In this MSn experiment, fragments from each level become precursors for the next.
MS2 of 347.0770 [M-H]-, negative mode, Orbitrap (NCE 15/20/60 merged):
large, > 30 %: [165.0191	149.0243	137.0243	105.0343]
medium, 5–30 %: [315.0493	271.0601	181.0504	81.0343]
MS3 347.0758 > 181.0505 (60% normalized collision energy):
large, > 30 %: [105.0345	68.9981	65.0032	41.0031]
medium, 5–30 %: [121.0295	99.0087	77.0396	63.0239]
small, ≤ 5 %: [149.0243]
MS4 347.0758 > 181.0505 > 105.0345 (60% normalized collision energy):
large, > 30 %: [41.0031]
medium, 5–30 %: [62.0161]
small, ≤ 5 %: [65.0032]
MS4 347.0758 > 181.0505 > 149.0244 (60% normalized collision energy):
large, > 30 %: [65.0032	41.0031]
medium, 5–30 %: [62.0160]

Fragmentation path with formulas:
C17H15O8- -(C8H6O4)-> C9H9O4- -(C2H4O3)-> C7H5O-
C17H15O8- -(C8H6O4)-> C9H9O4- -(CH4O)-> C8H5O3-
Molecular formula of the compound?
C17H16O8
Identify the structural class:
Benzenoids > Benzene and substituted derivatives > Diphenylethers
Putative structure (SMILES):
COC(=O)c1c(O)cc(C)cc1Oc1c(OC)cc(O)cc1C(=O)O
